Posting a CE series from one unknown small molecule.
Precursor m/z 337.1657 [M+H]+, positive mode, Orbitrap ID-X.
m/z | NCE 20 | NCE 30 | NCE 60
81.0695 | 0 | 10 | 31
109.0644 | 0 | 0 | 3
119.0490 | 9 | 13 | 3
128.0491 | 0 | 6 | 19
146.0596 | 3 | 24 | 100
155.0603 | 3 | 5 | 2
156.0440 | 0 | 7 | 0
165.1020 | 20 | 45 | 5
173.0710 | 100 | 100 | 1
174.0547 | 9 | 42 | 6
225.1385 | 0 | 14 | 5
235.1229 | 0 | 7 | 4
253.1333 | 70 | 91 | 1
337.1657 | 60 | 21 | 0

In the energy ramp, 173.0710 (C10H9N2O+) starts as the base peak and 146.0596 (C9H8NO+) ends as it.
Q: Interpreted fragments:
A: 253.1333 C16H17N2O+, 225.1385 C15H17N2+, 173.0710 C10H9N2O+, 165.1020 C9H13N2O+, 146.0596 C9H8NO+, 128.0491 C9H6N+, 81.0695 C6H9+
Q: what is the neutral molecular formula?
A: C19H20N4O2
Q: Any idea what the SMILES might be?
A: Cc1noc(C2(NC(=O)c3ccc4ccccc4n3)CCCCC2)n1
